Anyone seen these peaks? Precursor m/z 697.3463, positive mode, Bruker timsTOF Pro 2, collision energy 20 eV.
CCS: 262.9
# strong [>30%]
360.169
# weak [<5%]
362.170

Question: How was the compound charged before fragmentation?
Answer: [2M+Na]+
Question: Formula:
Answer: C20H23N3O2
Question: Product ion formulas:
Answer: 360.169 C20H23N3NaO2+
